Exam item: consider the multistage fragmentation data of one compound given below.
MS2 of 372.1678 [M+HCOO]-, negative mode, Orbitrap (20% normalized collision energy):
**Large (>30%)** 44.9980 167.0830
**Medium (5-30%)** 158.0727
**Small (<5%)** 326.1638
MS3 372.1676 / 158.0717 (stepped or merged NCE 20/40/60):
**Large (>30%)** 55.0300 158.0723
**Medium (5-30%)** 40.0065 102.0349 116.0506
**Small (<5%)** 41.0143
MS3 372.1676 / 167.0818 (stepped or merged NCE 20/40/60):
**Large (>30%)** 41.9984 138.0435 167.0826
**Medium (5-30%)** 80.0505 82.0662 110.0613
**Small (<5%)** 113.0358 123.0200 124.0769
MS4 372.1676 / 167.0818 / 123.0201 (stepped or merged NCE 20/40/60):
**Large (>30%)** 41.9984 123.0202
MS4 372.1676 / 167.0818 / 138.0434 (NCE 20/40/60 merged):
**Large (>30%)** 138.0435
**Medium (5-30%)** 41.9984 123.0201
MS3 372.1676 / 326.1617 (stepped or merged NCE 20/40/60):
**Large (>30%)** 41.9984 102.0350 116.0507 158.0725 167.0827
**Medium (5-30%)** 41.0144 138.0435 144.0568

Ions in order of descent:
C18H22N5O4-, minus C9H14N2O4 gives C9H8N3-
C18H22N5O4-, minus C10H11N3O2 gives C8H11N2O2-, minus C3H8 gives C5H3N2O2-
C18H22N5O4-, minus C10H11N3O2 gives C8H11N2O2-, minus C2H5 gives C6H6N2O2-
C18H22N5O4-, minus CH2O2 gives C17H20N5O2-
Question: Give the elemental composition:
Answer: C17H21N5O2
Question: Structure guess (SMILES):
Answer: CNC(=O)C1CCCCN1C(=O)Cn1cnc(-c2ccccc2)n1
